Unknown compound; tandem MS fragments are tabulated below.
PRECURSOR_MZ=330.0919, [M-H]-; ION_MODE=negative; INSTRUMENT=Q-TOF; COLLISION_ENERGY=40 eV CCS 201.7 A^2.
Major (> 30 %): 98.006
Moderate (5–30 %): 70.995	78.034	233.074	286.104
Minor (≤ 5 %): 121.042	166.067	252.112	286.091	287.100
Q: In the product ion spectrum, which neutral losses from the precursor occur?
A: CO2 (carbon dioxide) to 286.104
Q: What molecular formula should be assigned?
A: C16H17N3O3S
Q: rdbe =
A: 10
Q: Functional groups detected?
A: carboxylic acid, amide, pyridine, thiazole
Q: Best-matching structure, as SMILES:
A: s1cc(C)nc1C1(NC(=O)c2cccc(C(=O)O)n2)CCCC1
